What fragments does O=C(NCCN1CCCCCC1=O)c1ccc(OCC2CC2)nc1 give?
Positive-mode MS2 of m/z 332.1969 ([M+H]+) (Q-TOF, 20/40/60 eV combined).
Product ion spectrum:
| m/z | rel. int. | ion |
|---|---|---|
| 140.109 | 999 | C8H14NO+ |
| 278.150 | 741 | C14H20N3O3+ |
| 139.124 | 647 | C8H15N2+ |
| 122.025 | 531 | C6H4NO2+ |
| 332.198 | 235 | C18H26N3O3+ |
| 176.072 | 202 | C10H10NO2+ |
| 157.135 | 105 | C8H17N2O+ |
| 165.067 | 102 | C8H9N2O2+ |
| 94.030 | 84 | C5H4NO+ |
| 219.114 | 40 | C12H15N2O2+ |
| 314.187 | 27 | C18H24N3O2+ |
CCS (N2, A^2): 189.6
